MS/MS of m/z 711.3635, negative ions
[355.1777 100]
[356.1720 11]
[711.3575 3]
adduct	[2M-H]-
formula	C19H24N4O3
instrument	Bruker timsTOF Pro 2
collision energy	20 eV
ccs	261.8
